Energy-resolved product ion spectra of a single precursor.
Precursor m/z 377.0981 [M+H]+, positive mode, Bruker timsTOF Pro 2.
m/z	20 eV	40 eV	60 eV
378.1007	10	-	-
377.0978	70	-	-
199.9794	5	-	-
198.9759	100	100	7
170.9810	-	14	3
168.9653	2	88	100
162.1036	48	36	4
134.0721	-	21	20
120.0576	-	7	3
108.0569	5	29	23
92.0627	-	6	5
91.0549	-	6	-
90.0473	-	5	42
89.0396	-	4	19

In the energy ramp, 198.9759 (C8H8BrO+) starts as the base peak and 168.9653 (C7H6Br+) ends as it.
Q: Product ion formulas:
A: 198.9759 C8H8BrO+; 170.9810 C7H8Br+; 168.9653 C7H6Br+; 162.1036 C9H12N3+; 134.0721 C7H8N3+; 108.0569 C5H6N3+; 90.0473 C7H6+; 89.0396 C7H5+
Q: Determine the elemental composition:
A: C17H21BrN4O
Q: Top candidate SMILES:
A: COc1ccc(Br)cc1CNC1CCN(c2ncccn2)CC1
